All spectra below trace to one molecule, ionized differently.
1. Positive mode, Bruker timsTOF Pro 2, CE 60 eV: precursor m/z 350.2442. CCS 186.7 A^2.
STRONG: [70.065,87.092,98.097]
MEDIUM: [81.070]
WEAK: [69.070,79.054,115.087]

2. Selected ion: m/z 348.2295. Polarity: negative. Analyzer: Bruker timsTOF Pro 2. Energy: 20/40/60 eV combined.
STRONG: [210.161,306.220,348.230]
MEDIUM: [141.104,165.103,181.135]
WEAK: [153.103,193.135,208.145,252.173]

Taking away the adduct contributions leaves 349.2369 from 350.2442 as [M+H]+; 349.2368 from 348.2295 as [M-H]-.
Empirical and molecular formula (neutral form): C19H31N3O3
Formula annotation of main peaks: from the [M+H]+ precursor, 98.097 C6H12N+; 87.092 C4H11N2+; 81.070 C6H9+; 70.065 C4H8N+; 69.070 C5H9+
Can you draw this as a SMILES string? CC(=O)NC(CC1CCC1)C(=O)NC1CCN(C(=O)CC2CCC2)C1
